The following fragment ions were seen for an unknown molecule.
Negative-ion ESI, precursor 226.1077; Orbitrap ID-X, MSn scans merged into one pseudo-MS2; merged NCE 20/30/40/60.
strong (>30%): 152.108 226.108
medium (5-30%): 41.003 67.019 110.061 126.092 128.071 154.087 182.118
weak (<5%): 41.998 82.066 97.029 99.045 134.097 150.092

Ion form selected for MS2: [M-H]-
Deduce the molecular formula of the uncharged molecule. C11H17NO4
Molecular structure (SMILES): O=C(O)C1CCCCN1C(=O)C1CCCO1
